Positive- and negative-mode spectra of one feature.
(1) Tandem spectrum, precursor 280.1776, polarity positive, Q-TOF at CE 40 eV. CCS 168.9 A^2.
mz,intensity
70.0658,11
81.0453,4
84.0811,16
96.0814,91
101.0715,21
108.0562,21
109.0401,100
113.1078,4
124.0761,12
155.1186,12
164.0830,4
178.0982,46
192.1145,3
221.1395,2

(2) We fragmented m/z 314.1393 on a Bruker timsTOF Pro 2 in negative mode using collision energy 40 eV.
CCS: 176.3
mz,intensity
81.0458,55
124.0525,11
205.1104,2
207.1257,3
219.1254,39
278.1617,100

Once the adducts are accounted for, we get 279.1703 from 280.1776 as [M+H]+; 279.1699 from 314.1393 as [M+Cl]-.
formula	C13H21N5O2
fragments	from the [M+H]+ precursor, 178.0982 C9H12N3O+; 109.0401 C5H5N2O+; 108.0562 C5H6N3+; 101.0715 C4H9N2O+; 96.0814 C6H10N+
smiles	C1CC(NC(=O)c2c[nH]c(C)n2)CCN1CC(=O)NC
